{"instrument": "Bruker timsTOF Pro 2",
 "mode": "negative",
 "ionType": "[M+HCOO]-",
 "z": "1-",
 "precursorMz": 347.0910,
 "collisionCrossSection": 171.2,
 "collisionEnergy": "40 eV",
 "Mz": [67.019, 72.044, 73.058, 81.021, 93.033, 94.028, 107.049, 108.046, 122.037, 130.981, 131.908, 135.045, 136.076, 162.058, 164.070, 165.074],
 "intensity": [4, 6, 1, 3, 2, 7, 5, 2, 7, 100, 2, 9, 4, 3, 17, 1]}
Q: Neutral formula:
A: C12H18N2O5S
Q: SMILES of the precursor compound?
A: CNC(=O)CC1(O)CCCN(S(=O)(=O)c2ccco2)C1
